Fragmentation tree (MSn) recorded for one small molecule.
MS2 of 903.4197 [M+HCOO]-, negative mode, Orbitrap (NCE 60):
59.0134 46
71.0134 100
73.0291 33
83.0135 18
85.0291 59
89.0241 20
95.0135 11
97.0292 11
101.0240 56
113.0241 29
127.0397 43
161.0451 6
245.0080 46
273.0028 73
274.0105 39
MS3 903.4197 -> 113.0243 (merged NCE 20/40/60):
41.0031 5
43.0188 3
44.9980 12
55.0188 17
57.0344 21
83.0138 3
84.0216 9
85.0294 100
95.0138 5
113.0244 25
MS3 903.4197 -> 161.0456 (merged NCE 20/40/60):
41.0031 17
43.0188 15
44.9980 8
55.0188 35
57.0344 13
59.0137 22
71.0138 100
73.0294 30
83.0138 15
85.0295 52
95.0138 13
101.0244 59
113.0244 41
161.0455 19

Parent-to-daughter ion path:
C43H67O20- -(C38H62O17)-> C5H5O3-
C43H67O20- -(C37H58O15)-> C6H9O5-
Q: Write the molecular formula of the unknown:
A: C42H66O18
Q: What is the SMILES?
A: OC1CC2(O)C3CCC4CC(OC5CC(OC)C(OC6OC(COC7OC(CO)C(O)C(O)C7O)C(O)C(O)C6O)C(C)O5)CCC4(C)C3CCC2(C)C1C1=CC(=O)OC1
